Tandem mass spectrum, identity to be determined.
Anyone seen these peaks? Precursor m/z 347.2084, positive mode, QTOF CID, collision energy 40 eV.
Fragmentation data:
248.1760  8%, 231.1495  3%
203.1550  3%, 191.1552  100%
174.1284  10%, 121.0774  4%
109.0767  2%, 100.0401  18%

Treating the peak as [M+H]+ leaves a neutral of 347.2084 - 1.0073 = 346.2011 Da.
Formula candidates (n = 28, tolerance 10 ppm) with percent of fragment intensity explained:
C18H26N4O3 +1.8 ppm, 100%
C12H27N8O2P +4.8 ppm, 100%
C11H23FN10O2 +6.3 ppm, 100%
Result: C18H26N4O3 (+1.8 ppm, RDBE 8). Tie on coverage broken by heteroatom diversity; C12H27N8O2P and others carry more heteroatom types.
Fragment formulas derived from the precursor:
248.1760 C14H22N3O+, loss of C4H5NO2
231.1495 C14H19N2O+, loss of C4H8N2O2
203.1550 C13H19N2+, loss of C5H8N2O3
191.1552 C12H19N2+, loss of C6H8N2O3
174.1284 C12H16N+, loss of C6H11N3O3
121.0774 C7H9N2+, loss of C11H18N2O3
100.0401 C4H6NO2+, loss of C14H21N3O
Rough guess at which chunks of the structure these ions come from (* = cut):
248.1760 *NCC(=O)Nc1cccc(N2CCCCCC2)c1
231.1495 *CC(=O)Nc1cccc(N2CCCCCC2)c1
191.1552 *Nc1cccc(N2CCCCCC2)c1
174.1284 *c1cccc(N2CCCCCC2)c1
Hence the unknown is CC(=O)NCC(=O)NCC(=O)Nc1cccc(N2CCCCCC2)c1, corresponding to C18H26N4O3.
